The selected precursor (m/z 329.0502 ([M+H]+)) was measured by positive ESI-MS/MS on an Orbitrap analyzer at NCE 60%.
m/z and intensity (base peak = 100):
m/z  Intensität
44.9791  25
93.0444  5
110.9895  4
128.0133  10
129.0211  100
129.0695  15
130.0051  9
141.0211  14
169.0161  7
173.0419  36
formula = C17H13ClN2OS
groups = amide, thioether, benzene ring, pyridine, aryl chloride
smiles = O=C(CSc1ccc2ccccc2c1)Nc1ccc(Cl)cn1
